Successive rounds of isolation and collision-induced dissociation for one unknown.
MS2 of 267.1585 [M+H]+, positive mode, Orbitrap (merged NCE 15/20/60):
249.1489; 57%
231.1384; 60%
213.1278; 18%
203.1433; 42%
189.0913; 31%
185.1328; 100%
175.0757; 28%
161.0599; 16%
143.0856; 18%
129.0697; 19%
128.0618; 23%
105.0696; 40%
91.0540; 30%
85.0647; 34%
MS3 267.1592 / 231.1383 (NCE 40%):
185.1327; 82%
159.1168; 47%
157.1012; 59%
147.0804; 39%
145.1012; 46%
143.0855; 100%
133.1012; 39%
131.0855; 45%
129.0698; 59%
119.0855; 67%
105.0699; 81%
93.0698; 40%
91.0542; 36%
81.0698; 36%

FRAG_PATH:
C15H23O4+, minus H4O2 gives C15H19O2+
- So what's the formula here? C15H22O4
- NP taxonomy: Terpenoids; Sesquiterpenoids
- Which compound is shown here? britannilactone
- Can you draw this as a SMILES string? C=C1C(=O)OC2CC(C)=C(C(C)CCCO)C(O)C12
- Which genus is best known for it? Pentanema
